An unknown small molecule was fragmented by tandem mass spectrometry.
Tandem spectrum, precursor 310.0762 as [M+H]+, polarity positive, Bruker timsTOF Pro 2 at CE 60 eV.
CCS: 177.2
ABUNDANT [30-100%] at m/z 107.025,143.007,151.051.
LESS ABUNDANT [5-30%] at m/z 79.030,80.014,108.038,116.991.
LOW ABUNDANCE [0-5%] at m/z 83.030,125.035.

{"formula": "C14H13ClFN3O2", "smiles": "O=C(NCc1ccc(F)c(Cl)c1)c1cn2c(n1)COCC2"}
